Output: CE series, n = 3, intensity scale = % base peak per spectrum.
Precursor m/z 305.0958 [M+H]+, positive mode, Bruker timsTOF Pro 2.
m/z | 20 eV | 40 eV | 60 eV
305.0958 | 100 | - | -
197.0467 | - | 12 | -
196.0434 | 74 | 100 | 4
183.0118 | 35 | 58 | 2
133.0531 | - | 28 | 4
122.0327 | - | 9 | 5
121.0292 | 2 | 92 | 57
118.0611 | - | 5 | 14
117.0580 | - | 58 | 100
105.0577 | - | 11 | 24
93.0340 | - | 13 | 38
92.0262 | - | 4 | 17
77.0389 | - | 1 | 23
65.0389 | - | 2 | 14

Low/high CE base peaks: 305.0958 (C15H17N2O3S+) / 117.0580 (C8H7N+).
1. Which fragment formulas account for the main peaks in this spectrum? 196.0434 C9H10NO2S+; 183.0118 C8H7O3S+; 133.0531 C8H7NO+; 117.0580 C8H7N+; 105.0577 C7H7N+; 77.0389 C6H5+
2. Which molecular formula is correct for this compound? C15H16N2O3S
3. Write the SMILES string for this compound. Cc1cccc(N(C)C(=O)c2ccc(S(C)(=O)=O)cc2)n1
4. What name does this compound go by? 4-methanesulfonyl-N-methyl-N-(6-methylpyridin-2-yl)benzamide
